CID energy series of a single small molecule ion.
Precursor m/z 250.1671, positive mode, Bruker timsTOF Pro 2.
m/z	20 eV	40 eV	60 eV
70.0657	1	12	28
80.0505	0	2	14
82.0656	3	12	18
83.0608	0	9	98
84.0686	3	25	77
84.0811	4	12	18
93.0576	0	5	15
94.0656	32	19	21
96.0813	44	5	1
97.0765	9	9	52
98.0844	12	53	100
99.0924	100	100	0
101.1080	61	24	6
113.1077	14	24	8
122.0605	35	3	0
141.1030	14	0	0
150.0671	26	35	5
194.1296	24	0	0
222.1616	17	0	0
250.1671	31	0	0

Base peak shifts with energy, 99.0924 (C5H11N2+) first, then 98.0844 (C5H10N2+) at the top of the ramp.
ADDUCT	[M+H]+
FRAGMENTS	150.0671 C7H8N3O+, 141.1030 C7H13N2O+, 122.0605 C7H8NO+, 113.1077 C6H13N2+, 101.1080 C5H13N2+, 99.0924 C5H11N2+, 98.0844 C5H10N2+, 97.0765 C5H9N2+
FORMULA	C12H19N5O
SMILES	CC1CN(C(=O)Cn2cc(C3CC3)nn2)CCN1
